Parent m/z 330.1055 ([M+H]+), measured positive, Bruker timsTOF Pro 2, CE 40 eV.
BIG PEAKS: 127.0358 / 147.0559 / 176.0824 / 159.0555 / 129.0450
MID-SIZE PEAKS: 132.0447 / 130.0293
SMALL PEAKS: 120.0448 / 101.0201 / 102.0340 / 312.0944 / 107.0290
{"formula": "C17H13F2N3O2", "smiles": "O=C(Cc1ccc(F)c(F)c1)NCc1nc2ccccc2c(=O)[nH]1", "name": "2-(3,4-difluorophenyl)-N-[(4-oxo-3,4-dihydroquinazolin-2-yl)methyl]acetamide"}
